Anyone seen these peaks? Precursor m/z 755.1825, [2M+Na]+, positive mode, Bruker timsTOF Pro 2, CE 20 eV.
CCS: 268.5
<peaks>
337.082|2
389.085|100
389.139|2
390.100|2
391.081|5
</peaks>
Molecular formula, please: C15H18ClF3N2O3
